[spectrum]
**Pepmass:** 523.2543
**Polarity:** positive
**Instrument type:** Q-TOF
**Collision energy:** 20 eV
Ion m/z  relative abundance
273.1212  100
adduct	[2M+Na]+
neutral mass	250.1317
formula	C13H18N2O3
rdbe	6
